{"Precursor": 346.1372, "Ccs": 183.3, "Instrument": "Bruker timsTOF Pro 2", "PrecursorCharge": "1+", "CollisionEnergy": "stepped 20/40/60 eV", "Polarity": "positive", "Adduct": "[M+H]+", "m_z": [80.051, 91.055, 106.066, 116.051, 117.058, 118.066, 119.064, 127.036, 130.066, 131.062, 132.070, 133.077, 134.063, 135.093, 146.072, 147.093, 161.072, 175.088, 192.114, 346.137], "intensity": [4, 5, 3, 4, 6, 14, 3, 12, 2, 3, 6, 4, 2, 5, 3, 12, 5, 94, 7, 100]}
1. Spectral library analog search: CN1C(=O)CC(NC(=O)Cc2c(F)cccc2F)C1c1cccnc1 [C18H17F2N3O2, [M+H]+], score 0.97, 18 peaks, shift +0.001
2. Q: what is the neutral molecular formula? C18H17F2N3O2
3. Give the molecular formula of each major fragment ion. 146.072 C8H8N3+, 127.036 C7H5F2+
4. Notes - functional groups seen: amide, lactam, benzene ring, pyridine, aryl fluoride
5. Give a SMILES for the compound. CN1C(=O)CC(NC(=O)Cc2cc(F)ccc2F)C1c1cccnc1
6. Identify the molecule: 2-(2,5-difluorophenyl)-N-[(2S,3R)-1-methyl-5-oxo-2-(pyridin-3-yl)pyrrolidin-3-yl]acetamide
